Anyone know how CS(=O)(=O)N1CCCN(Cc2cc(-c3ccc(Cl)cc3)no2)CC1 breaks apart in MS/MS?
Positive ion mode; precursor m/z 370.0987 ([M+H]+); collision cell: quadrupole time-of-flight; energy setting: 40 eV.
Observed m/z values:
BEGIN PEAKS
(192.0218,8);
(191.0854,100);
(164.0261,3);
(148.0431,19);
(136.0432,4);
(112.0999,31);
(111.0921,13);
(97.0764,3);
(85.0887,3);
(83.0728,3);
(82.0652,9);
(70.0653,2)
END PEAKS
CCS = 189.6
